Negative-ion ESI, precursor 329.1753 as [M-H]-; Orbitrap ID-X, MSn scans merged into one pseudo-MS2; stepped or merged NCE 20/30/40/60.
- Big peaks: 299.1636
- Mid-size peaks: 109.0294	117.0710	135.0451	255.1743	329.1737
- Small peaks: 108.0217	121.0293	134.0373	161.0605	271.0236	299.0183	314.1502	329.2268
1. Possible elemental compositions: C18H28F2OS (-1.0 ppm), C20H26O4 (-1.6 ppm), C12H28ClFN4O3 (-2.5 ppm), C11H20F2N10 (-4.5 ppm); 16 CHNOPSFCl formulas within 5 ppm
2. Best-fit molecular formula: C20H26O4
3. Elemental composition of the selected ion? C20H25O4-
4. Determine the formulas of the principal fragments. 299.1636 C19H23O3-, 255.1743 C18H23O-, 135.0451 C8H7O2-, 121.0293 C7H5O2-, 117.0710 C9H9-, 109.0294 C6H5O2-
5. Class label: Diarylheptanoids / Linear diarylheptanoids
6. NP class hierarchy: Shikimates and Phenylpropanoids / Diarylheptanoids / Linear diarylheptanoids
7. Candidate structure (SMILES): COc1cc(CCC(O)CC(O)CCc2ccccc2)ccc1O
8. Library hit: 1-(4-hydroxy-3-methoxyphenyl)-7-phenylheptane-3,5-diol
9. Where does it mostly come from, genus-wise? Alpinia
